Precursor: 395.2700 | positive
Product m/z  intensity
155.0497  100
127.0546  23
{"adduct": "[M+H]+", "neutral_mass": "394.2620", "formula": "C25H34N2O2", "fragments": "155.0497 C11H7O+; 127.0546 C10H7+", "smiles": "CCCCC(CC)CNC(=O)C1CCN(C(=O)c2cccc3ccccc23)CC1", "instrument": "Bruker timsTOF Pro 2", "collision_energy": "40 eV", "ccs": "207.8"}
